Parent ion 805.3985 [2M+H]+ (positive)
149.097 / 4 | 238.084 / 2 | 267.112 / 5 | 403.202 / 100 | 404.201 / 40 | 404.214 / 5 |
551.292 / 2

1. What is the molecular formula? C25H26N2O3
2. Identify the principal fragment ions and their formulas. 403.202 C25H27N2O3+; 267.112 C16H15N2O2+; 149.097 C10H13O+
3. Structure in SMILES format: Cc1ccc(C(=O)NCc2ccc(OC(C)C)cc2)cc1NC(=O)c1ccccc1
4. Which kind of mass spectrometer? Bruker timsTOF Pro 2
5. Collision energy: 20 eV
6. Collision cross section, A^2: 290.6
